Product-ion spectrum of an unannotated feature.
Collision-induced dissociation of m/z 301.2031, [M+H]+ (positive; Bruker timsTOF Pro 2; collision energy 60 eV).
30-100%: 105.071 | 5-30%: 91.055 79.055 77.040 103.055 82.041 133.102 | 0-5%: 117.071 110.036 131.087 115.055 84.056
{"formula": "C17H24N4O", "smiles": "CCc1ccc(CCNC(=O)Cc2nncn2C(C)C)cc1"}
